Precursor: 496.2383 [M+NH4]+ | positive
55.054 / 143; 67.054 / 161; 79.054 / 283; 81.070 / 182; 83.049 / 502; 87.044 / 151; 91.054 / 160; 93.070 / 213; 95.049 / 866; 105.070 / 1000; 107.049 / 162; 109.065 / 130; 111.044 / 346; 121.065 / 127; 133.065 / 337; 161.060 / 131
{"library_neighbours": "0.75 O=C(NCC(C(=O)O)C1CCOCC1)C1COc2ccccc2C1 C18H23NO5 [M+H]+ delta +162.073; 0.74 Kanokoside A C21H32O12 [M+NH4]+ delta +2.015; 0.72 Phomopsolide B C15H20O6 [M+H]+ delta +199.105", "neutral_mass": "478.2050", "candidate_formulas": "C21H34O12 (-1.2 ppm), C19H33F3O10 (+4.0 ppm), C18H26F4N8O3 (-4.0 ppm); 130 CHNOPSFCl formulas within 5 ppm", "formula": "C21H34O12", "fragments": "105.070 C8H9+, 95.049 C6H7O+, 83.049 C5H7O+", "np_class": "Terpenoids / Monoterpenoids", "smiles": "CC(C)CC(=O)OC1OC=C(COC2OC(CO)C(O)C(O)C2O)C2CC(O)C(O)(CO)C12", "name": "Kanokoside B", "main_family": "Adoxaceae", "instrument": "Orbitrap ID-X", "collision_energy": "NCE 60%"}
